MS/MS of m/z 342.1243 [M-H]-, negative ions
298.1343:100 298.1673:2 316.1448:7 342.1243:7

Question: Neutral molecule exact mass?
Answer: 343.1321
Question: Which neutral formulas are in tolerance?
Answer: C18H21ClF3N (+0.3 ppm), C16H18ClN7 (+1.0 ppm), C21H17N3O2 (-1.5 ppm), C14H17N9S (-3.5 ppm); 31 CHNOPSFCl formulas within 5 ppm
Question: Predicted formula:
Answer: C21H17N3O2
Question: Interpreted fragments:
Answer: 298.1343 C20H16N3-
Question: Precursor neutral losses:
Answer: CO2 (carbon dioxide) to 298.1343
Question: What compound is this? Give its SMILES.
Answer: Cc1ccc(-c2cc(C(=O)O)c3c(-c4ccc(C)cc4)[nH]nc3n2)cc1
Question: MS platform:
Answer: Orbitrap ID-X
Question: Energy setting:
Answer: NCE 15%
